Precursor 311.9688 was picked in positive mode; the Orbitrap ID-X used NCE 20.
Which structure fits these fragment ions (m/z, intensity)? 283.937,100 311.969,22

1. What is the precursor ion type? [M+H]+
2. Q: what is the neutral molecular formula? C12H10BrNO2S
3. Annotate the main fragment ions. 283.937 C10H7BrNO2S+
4. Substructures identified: ester, benzene ring, thiazole, aryl bromide
5. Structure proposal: CCOC(=O)c1csc(-c2ccccc2Br)n1
